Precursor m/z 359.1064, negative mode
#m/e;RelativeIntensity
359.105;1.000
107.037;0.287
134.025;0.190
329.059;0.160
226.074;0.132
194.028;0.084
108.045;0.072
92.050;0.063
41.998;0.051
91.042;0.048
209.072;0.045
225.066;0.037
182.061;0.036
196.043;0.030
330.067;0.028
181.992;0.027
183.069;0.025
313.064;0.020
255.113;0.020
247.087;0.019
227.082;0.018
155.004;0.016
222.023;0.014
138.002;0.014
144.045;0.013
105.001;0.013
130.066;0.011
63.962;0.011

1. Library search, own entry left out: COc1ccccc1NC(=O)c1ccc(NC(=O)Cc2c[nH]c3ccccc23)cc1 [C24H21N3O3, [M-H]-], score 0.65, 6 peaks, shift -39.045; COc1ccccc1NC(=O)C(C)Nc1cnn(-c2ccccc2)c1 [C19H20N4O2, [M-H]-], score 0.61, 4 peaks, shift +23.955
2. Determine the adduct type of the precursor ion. [M-H]-
3. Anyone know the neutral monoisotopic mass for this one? 360.1144
4. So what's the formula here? C18H20N2O4S
5. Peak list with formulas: 329.059 C16H13N2O4S-; 226.074 C13H10N2O2-; 194.028 C9H8NO2S-; 134.025 C7H4NO2-; 108.045 C6H6NO-; 107.037 C6H5NO-; 92.050 C6H6N-; 41.998 CNO-
6. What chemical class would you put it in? Anilides
7. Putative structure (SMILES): CCOc1ccccc1NC(=O)c1ccccc1NS(=O)(=O)C1CC1
8. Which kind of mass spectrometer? Orbitrap ID-X, MSn scans merged into one pseudo-MS2
9. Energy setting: merged NCE 20/40/45/60
